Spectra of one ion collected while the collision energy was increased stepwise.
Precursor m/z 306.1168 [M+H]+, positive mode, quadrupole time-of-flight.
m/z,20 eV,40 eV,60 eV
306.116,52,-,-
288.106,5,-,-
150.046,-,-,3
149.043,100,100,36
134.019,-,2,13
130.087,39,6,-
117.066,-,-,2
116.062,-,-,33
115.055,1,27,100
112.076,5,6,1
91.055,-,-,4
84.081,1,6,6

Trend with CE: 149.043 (C9H9S+) dominant early, 115.055 (C9H7+) dominant late.
Major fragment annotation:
149.043 C9H9S+, 134.019 C8H6S+, 130.087 C6H12NO2+, 116.062 C9H8+, 115.055 C9H7+
Predicted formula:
C16H19NO3S
Molecular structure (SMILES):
O=C(O)C1CCCN(C(=O)C2SCCc3ccccc32)C1
